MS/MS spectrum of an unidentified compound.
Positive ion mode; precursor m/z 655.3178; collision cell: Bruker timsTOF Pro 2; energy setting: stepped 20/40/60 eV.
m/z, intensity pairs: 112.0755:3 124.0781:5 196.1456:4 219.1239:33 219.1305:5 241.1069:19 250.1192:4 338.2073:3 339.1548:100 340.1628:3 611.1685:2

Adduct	[2M+Na]+
Formula	C15H20N6O2
Smiles	CCc1noc(CN2CCC(C(=O)Nc3ncccn3)CC2)n1
